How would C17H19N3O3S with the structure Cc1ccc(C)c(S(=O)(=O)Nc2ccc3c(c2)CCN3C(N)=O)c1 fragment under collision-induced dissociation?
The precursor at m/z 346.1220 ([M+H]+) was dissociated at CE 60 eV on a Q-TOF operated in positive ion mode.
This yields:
ProductMz: 77.0398 79.0553 106.0660 116.0501 118.0543 132.0688 133.0768
abundance: 0.04 0.05 0.16 0.05 0.04 0.08 1.00
label: [C6H5+] - [C7H8N+] [C8H6N+] - [C8H8N2+] [C8H9N2+]
CCS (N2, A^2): 189.9
